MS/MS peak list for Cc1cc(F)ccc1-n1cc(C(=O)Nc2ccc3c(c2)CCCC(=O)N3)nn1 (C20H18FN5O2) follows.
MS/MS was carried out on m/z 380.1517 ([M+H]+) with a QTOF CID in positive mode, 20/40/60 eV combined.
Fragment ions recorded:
[148.0565,27], [159.0922,16] = C10H11N2+, [169.0767,22], [176.0513,27], [185.0717,19], [203.0823,21] = C11H11N2O2+, [352.1459,16], [380.1522,100] = C20H19FN5O2+
